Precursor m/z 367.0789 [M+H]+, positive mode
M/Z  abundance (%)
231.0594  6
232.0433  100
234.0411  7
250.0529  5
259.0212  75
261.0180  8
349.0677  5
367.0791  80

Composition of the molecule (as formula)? C16H18N2O4S2
Ion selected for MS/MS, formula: C16H19N2O4S2+
Q: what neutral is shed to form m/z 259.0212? C7H8O
Any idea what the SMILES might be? Cc1ccc(OCc2nc(C(=O)NC3CCS(=O)(=O)C3)cs2)cc1
Which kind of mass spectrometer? Bruker timsTOF Pro 2
Collision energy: 20 eV
Collision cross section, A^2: 192.1
